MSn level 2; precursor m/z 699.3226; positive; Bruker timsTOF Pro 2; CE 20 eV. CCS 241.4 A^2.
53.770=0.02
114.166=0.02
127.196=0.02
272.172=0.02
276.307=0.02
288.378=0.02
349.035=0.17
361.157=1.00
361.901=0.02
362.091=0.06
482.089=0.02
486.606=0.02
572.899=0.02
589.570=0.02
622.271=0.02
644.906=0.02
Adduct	[2M+Na]+
Formula	C17H26N2O3S
